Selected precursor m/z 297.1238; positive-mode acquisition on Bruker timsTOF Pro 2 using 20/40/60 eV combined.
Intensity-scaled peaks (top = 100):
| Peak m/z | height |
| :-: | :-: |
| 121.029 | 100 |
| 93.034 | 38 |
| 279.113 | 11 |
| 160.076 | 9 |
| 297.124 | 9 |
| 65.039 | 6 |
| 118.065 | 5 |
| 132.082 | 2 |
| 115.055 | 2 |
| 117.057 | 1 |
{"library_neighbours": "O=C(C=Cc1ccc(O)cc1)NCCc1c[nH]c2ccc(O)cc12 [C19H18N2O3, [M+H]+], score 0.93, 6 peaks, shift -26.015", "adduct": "[M+H]+", "candidate_formulas": "C17H16N2O3 (+1.5 ppm), C12H19F3N2OS (-1.7 ppm), C12H22FO5P (-8.0 ppm); 36 CHNOPSFCl formulas within 10 ppm", "formula": "C17H16N2O3", "fragments": "279.113 C17H15N2O2+; 121.029 C7H5O2+; 93.034 C6H5O+", "smiles": "O=C1CC(CNC(=O)c2cccc(O)c2)c2ccccc2N1"}
